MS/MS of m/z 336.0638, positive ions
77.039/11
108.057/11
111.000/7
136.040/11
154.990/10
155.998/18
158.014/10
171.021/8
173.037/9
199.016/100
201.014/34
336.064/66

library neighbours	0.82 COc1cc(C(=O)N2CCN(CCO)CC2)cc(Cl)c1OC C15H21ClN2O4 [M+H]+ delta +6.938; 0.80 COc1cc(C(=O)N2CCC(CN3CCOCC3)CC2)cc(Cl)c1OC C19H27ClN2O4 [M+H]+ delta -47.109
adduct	[M+H]+
formula	C16H14ClNO5
diagnostic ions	77.039 = phenyl
smiles	COc1cc(C(=O)Nc2ccc3c(c2)OCO3)cc(Cl)c1OC
instrument	Bruker timsTOF Pro 2
collision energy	20/40/60 eV combined
ccs	178.3
